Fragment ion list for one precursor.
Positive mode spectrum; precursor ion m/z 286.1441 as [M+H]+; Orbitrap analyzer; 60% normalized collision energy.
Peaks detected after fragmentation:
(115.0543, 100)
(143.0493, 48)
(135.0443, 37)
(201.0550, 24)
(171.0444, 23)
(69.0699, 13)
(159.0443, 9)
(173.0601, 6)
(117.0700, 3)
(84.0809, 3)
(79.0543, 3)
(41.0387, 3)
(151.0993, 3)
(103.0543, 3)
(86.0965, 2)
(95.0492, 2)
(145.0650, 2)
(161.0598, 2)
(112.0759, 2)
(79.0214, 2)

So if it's [M+H]+, the molecule itself is 286.1441 - 1.0073 = 285.1368 Da.
Mass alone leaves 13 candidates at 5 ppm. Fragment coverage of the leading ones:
C8H21FN5O3P +0.8 ppm, 84%
C17H19NO3 +1.2 ppm, 99%
C15H21F2NS +1.9 ppm, 53%
C7H17F2N7O3 +2.6 ppm, 88%
C11H20N5O2P +4.8 ppm, 61%
Record: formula C17H19NO3; mass accuracy +1.2 ppm; RDBE 9; chosen by fragment support.
Fragment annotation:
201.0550 C12H9O3+, loss of piperidine (C5H11N)
171.0444 C11H7O2+, loss of C6H13NO
159.0443 C10H7O2+, loss of C7H13NO
143.0493 C10H7O+, loss of C7H13NO2
135.0443 C8H7O2+, loss of C9H13NO
115.0543 C9H7+, loss of C8H13NO3
69.0699 C5H9+, loss of C12H11NO3
Here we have piperine, C17H19NO3, whose SMILES is O=C(C=CC=Cc1ccc2c(c1)OCO2)N1CCCCC1.
Anyone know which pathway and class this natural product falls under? Alkaloids > Lysine alkaloids > Piperidine alkaloids
Usual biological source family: Piperaceae
